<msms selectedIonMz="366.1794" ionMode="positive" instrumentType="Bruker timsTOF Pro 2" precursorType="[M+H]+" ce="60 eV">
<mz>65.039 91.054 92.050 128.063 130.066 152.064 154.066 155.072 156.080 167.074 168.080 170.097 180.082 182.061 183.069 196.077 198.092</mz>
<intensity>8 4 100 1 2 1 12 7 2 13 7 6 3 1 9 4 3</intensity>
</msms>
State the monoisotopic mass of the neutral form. 365.1715
Give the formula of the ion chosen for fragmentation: C19H23F3N3O+
List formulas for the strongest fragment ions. 183.069 C12H9NO+; 168.080 C12H10N+; 155.072 C11H9N+; 92.050 C6H6N+; 65.039 C5H5+
The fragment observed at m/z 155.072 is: C11H9N+
Determine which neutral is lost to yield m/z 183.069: C7H14F3N2
Which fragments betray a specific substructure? 91.054 = benzyl/tropylium
Which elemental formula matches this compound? C19H22F3N3O
Unsaturation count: 9
Which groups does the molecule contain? secondary amine, tertiary amine, benzene ring, pyridine, pyrrolidine, trifluoromethyl
Structure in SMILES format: FC(F)(F)CN1CCC(NCc2ccccc2OCc2cccnc2)C1
